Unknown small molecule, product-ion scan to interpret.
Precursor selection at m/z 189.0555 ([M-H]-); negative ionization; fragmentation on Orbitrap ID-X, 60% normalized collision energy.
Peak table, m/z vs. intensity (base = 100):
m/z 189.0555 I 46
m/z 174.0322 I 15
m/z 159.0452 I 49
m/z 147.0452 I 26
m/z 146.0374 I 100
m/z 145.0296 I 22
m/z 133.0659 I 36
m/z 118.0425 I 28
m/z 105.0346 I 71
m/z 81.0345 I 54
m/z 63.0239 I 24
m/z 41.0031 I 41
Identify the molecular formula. C11H10O3. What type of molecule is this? Phenylpropanoids and polyketides / Isocoumarins and derivatives. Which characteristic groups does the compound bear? phenol; benzene ring. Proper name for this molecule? 7-Hydroxy-3,5-dimethyl-1H-isochromen-1-one. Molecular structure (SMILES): Cc1cc2c(C)cc(O)cc2c(=O)o1.
